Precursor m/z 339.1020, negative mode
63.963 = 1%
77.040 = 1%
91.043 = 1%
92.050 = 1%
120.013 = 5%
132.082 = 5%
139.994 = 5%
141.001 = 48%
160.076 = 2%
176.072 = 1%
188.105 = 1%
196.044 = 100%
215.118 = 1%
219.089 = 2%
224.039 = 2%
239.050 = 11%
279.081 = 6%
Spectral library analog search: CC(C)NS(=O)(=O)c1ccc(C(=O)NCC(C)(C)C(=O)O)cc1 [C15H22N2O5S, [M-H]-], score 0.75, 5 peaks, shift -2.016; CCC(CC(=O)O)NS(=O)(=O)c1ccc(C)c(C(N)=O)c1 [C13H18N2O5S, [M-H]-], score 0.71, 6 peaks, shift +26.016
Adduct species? [M-H]-
What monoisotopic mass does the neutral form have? 340.1093
Formula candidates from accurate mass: C15H20N2O5S (0.0 ppm), C18H16F4O2 (+1.9 ppm), C8H18ClFN10S (-4.8 ppm), C19H12N6O (+5.9 ppm), C17H18F2O5 (-8.7 ppm); 87 CHNOPSFCl formulas within 10 ppm
Give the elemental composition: C15H20N2O5S
Composition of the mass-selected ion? C15H19N2O5S-
Propose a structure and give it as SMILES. CC(C)(CC(=O)O)NC(=O)c1ccc(S(=O)(=O)NC2CC2)cc1
MS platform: Bruker timsTOF Pro 2
Energy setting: 40 eV
Collision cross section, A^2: 185.7
